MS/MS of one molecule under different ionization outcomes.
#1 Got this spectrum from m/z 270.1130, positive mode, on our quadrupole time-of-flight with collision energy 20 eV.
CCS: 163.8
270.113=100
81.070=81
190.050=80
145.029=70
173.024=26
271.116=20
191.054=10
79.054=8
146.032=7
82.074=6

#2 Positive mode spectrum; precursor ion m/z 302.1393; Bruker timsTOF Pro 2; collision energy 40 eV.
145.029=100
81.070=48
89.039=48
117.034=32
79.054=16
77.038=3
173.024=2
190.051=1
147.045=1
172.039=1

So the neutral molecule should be 301.1319 from 270.1130 as [M+H-CH3OH]+; 301.1320 from 302.1393 as [M+H]+.
1. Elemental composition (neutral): C17H19NO4
2. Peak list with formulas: from the [M+H]+ precursor, 145.029 C9H5O2+; 117.034 C8H5O+; 81.070 C6H9+; 79.054 C6H7+; 77.038 C6H5+
3. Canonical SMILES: COC1(C(C)NC(=O)c2cc3ccccc3c(=O)o2)CCC1
